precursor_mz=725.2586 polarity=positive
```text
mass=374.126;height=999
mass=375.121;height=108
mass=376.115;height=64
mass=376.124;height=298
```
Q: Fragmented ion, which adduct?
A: [2M+Na]+
Q: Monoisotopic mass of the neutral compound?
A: 351.1350
Q: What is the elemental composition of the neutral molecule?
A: C17H22ClN3O3
Q: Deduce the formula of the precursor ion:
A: C34H44Cl2N6NaO6+
Q: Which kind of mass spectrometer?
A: Bruker timsTOF Pro 2
Q: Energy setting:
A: 20 eV
Q: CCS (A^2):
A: 262.4
